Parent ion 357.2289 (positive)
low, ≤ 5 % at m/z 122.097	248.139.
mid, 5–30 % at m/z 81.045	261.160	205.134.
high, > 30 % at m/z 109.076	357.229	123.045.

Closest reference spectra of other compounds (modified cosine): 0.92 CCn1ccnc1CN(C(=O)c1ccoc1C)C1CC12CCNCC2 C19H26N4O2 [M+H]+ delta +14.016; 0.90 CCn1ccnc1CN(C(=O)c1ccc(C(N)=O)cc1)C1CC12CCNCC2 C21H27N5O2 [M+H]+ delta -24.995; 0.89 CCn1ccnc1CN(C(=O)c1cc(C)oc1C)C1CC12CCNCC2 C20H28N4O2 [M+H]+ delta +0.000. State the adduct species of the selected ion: [M+H]+. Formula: C20H28N4O2. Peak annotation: 123.045 C7H7O2+, 109.076 C6H9N2+, 81.045 C4H5N2+. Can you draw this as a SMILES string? c1(CN(C(=O)c2oc(C)cc2C)C2CC23CCNCC3)nccn1CC. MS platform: Bruker timsTOF Pro 2. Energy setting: stepped 20/40/60 eV. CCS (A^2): 185.3.
